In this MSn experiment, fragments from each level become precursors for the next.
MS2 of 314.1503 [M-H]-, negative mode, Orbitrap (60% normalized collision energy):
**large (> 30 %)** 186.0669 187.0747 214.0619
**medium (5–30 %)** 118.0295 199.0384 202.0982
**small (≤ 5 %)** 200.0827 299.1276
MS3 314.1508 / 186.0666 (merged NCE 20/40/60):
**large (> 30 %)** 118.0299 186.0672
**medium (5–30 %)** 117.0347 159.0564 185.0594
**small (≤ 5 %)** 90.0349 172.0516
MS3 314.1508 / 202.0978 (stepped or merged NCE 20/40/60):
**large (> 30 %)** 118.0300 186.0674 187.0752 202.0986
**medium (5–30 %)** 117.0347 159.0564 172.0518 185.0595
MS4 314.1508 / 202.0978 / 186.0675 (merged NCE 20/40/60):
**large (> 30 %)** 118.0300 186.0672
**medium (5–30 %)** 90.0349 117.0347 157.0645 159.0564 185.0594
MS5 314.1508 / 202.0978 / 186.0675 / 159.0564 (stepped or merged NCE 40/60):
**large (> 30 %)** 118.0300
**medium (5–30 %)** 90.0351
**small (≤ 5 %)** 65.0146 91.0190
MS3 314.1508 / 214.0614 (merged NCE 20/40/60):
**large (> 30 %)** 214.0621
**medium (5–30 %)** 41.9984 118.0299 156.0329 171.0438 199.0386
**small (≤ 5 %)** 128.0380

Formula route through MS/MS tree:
C17H20N3O3-, minus C7H12O2 gives C10H8N3O-
C17H20N3O3-, minus C6H8O2 gives C11H12N3O-, minus CH4 gives C10H8N3O-, minus CHN gives C9H7N2O-
C17H20N3O3-, minus C6H12O gives C11H8N3O2-
- What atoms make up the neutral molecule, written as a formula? C17H21N3O3
- SMILES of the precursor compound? O=C(Nc1cc(-c2cccc(OC)c2)nn1C)C1CCOCC1
